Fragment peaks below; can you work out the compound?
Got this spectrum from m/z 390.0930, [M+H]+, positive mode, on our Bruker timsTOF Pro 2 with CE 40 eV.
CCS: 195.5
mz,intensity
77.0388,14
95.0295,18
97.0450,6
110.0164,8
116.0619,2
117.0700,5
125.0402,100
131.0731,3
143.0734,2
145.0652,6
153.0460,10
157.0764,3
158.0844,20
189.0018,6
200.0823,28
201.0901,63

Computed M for [M+H]+: 390.0930 - 1.0073 = 389.0857
Elemental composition C18H16FN3O4S (+3.0 ppm, RDBE 12), picked from 163 formulas within 10 ppm.
Which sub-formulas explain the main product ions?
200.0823 C11H10N3O+, loss of C7H7FO3S
189.0018 C7H6FO3S+, loss of C11H11N3O
158.0844 C10H10N2+, loss of C8H7FNO4S
125.0402 C7H6FO+, loss of C11H11N3O3S
97.0450 C6H6F+, loss of C12H11N3O4S
95.0295 C6H4F+, loss of C12H13N3O4S
77.0388 C6H5+, loss of C12H12FN3O4S; phenyl
Rough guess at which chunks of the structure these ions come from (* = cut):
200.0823 *Nc1nnc(-c2ccc3c(c2)CCC3)o1
189.0018 *S(=O)(=O)c1ccc(F)c(OC)c1
125.0402 *c1ccc(F)c(OC)c1
97.0450 *c1ccc(F)c(*)c1
Conclusion: N-[5-(2,3-dihydro-1H-inden-5-yl)-1,3,4-oxadiazol-2-yl]-4-fluoro-3-methoxybenzene-1-sulfonamide, C18H16FN3O4S, COc1cc(S(=O)(=O)Nc2nnc(-c3ccc4c(c3)CCC4)o2)ccc1F.
